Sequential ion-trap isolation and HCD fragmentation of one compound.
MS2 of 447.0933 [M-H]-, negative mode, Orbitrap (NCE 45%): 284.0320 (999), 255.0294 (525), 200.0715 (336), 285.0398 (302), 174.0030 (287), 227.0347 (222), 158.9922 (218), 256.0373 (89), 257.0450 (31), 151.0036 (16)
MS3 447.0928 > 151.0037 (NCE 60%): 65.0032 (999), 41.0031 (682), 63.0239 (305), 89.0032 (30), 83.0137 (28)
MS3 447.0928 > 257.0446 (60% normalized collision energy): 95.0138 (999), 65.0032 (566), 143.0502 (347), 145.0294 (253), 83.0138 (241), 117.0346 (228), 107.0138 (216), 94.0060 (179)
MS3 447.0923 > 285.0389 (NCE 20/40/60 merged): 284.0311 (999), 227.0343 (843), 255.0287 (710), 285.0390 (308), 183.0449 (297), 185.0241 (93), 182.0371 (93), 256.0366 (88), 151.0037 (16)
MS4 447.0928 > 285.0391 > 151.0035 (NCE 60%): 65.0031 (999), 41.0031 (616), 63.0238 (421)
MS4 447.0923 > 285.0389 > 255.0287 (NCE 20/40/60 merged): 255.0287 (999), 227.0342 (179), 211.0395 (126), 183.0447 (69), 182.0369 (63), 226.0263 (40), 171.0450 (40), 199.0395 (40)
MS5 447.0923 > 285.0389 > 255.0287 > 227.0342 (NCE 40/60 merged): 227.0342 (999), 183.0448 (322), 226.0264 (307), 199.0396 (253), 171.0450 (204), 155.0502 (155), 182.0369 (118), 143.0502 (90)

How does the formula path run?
C21H19O11- -(C7H10O6)-> C14H9O5-
C21H19O11- -(C6H10O5)-> C15H9O6- -(CH2O)-> C14H7O5- -(CO)-> C13H7O4-
Which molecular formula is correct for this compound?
C21H20O11
Class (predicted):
Flavonoid glycosides
Which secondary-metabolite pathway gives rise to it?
Shikimates and Phenylpropanoids / Flavonoids / Flavonols
State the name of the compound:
Astragalin
Which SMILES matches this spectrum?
O=c1c(OC2OC(CO)C(O)C(O)C2O)c(-c2ccc(O)cc2)oc2cc(O)cc(O)c12
